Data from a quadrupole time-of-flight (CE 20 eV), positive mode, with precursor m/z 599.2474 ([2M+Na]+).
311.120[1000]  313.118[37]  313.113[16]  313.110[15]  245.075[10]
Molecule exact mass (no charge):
288.1296
Top-ranked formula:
C16H20N2OS
